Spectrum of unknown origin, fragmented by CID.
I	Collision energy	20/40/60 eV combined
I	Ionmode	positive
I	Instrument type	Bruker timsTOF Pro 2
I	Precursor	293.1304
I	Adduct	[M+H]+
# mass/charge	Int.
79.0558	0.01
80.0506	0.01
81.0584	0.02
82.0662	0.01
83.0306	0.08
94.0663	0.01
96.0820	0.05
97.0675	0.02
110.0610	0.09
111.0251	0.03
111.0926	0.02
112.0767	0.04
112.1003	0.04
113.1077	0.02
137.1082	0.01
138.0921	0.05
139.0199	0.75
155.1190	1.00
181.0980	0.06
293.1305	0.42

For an [M+H]+ ion, the uncharged species has mass 293.1304 - 1.0073 = 292.1231 Da.
Elemental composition C15H17FN2O3 (+2.7 ppm, RDBE 8), picked from 31 formulas within 10 ppm.
Main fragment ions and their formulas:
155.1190 C8H15N2O+, loss of C7H3FO2
139.0199 C7H4FO2+, loss of C8H14N2O
112.1003 C6H12N2+, loss of C9H6FO3
112.0767 C6H10NO+, loss of C9H8FNO2
96.0820 C6H10N+, loss of C9H8FNO3
83.0306 C5H4F+, loss of C10H14N2O3
This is N-[3-(3,5-dimethyl-1,2-oxazol-4-yl)propyl]-2-fluoro-6-hydroxybenzamide (C15H17FN2O3): Cc1noc(C)c1CCCNC(=O)c1c(O)cccc1F
